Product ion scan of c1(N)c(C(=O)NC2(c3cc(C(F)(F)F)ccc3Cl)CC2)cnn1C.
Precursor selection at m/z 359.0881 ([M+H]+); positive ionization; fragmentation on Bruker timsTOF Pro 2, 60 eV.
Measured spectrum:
pico m/z 81.0450, int. 9 | pico m/z 82.0291, int. 8 | pico m/z 97.0402, int. 21 | pico m/z 98.0716, int. 11 | pico m/z 115.0549, int. 41 | pico m/z 123.0670, int. 7 | pico m/z 124.0509, int. 100 | pico m/z 133.0451, int. 24 | pico m/z 150.0236, int. 6 | pico m/z 163.0360, int. 10 | pico m/z 164.0432, int. 44 | pico m/z 180.0623, int. 81 | pico m/z 182.0348, int. 9 | pico m/z 183.0423, int. 26 | pico m/z 184.0493, int. 29 | pico m/z 186.0530, int. 7 | pico m/z 193.0029, int. 10 | pico m/z 199.0128, int. 14 | pico m/z 236.0454, int. 10
